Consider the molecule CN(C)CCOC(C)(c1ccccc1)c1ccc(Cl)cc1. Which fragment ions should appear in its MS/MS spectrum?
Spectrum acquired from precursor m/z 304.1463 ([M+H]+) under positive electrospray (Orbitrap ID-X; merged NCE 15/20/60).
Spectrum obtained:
- 215.0622 (100) [C14H12Cl+]
- 137.0152 (28) [C8H6Cl+]
- 90.0910 (25) [C4H12NO+]
- 103.0542 (22) [C8H7+]
- 165.0699 (20) [C13H9+]
- 179.0855 (19) [C14H11+]
- 180.0933 (17) [C14H12+]
- 178.0778 (8) [C14H10+]
